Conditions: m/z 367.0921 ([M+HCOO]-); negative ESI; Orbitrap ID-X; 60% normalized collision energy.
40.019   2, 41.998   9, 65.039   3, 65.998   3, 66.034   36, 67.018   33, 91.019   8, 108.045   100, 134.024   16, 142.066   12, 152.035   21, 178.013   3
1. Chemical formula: C18H14N2O4
2. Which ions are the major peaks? 152.035 C7H6NO3-, 142.066 C10H8N-, 134.024 C7H4NO2-, 108.045 C6H6NO-, 41.998 CNO-
3. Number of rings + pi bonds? 13
4. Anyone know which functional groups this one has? carboxylic acid; phenol; urea; benzene ring
5. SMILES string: c1c(O)cc(NC(=O)Nc2ccc3ccccc3c2)cc1C(=O)O
6. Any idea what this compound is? FzM1.8
